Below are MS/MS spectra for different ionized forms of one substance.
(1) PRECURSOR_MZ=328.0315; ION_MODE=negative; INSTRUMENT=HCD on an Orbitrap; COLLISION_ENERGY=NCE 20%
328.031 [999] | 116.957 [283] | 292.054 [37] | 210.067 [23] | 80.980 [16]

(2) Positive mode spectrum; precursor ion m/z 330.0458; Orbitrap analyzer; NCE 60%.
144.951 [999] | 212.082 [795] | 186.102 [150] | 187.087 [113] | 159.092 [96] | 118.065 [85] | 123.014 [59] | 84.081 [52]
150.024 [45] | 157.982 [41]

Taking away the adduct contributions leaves 329.0388 from 328.0315 as [M-H]-; 329.0385 from 330.0458 as [M+H]+.
{"formula": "C16H12ClN3OS", "fragments": "from the [M-H]- precursor, 292.054 C16H10N3OS-; 116.957 C4H2ClS-", "smiles": "Cc1ccc(-c2ncc(NC(=O)c3ccc(Cl)s3)cn2)cc1"}
